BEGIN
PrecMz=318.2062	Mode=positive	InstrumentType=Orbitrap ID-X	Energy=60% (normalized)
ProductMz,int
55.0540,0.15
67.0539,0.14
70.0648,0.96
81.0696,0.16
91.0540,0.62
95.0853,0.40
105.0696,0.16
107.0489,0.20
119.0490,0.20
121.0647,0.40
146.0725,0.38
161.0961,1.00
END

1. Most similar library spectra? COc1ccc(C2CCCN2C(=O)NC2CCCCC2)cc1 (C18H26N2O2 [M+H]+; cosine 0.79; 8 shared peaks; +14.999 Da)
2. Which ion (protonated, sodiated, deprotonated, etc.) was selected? [M+H]+
3. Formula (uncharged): C19H27NO3
4. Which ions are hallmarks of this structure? 91.0540 = benzyl/tropylium, 70.0648 = pyrrolinium (proline/pyrrolidine immonium)
5. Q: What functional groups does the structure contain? amide, alcohol, methoxy, benzene ring, pyrrolidine
6. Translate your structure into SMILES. COc1ccccc1C1CCCN1C(=O)CC1(O)CCCCC1
